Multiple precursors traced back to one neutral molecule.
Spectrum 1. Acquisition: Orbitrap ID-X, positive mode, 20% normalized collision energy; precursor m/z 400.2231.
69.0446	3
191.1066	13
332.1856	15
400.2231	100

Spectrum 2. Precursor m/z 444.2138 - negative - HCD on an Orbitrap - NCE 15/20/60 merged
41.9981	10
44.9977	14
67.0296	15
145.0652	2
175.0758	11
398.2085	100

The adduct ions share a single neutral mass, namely 399.2158 from 400.2231 as [M+H]+; 399.2156 from 444.2138 as [M+HCOO]-.
{"formula": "C22H29N3O4", "fragments": "from the [M+H]+ precursor, 332.1856 C19H26NO4+; 191.1066 C12H15O2+; 69.0446 C3H5N2+", "smiles": "COc1ccc(C2(C(=O)NC3CC(Cn4ccnc4)CC3O)CCOCC2)cc1"}
